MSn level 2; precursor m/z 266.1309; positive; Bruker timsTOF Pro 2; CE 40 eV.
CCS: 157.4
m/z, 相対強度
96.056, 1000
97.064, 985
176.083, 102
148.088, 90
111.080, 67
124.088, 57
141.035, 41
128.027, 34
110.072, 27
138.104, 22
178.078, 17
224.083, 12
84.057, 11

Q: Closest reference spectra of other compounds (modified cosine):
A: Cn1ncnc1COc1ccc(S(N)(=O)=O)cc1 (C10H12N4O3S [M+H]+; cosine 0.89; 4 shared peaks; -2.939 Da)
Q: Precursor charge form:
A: [M+H]+
Q: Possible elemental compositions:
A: C11H21FNO3P (-2.6 ppm), C12H21ClFNO2 (-3.2 ppm), C13H16FN3O2 (+3.7 ppm), C10H20FN3O2S (-9.1 ppm); 11 CHNOPSFCl formulas within 10 ppm
Q: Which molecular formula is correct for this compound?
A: C13H16FN3O2
Q: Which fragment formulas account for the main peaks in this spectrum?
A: 141.035 C7H6FO2+; 96.056 C4H6N3+
Q: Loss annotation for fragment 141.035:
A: C6H11N3
Q: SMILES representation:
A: CC(C)Oc1cc(F)ccc1OCc1ncnn1C
